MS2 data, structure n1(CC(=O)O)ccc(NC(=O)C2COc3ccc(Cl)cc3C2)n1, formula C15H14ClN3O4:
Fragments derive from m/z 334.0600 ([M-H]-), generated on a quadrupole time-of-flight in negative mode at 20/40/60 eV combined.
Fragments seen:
strong (>30%): 167.027 210.032
medium (5-30%): 180.022 181.006 334.060
weak (<5%): 153.012 192.021
Ion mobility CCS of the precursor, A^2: 183.4
